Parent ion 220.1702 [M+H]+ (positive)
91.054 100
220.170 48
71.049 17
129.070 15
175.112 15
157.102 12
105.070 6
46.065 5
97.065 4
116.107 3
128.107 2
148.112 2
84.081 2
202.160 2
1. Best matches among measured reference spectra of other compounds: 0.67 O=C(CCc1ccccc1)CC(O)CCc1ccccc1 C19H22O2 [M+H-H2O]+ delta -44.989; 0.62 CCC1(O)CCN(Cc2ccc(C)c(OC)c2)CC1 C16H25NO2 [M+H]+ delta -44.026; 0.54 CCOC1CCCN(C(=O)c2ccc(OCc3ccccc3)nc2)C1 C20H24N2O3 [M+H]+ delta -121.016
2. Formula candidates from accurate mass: C11H22FNO2 (-2.4 ppm), C14H21NO (+2.8 ppm)
3. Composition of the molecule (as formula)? C14H21NO
4. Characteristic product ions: 91.054 = benzyl/tropylium
5. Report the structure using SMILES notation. CCNC(Cc1ccccc1)C1CCCO1
6. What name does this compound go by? Zylofuramine
7. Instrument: Orbitrap ID-X
8. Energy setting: NCE 30
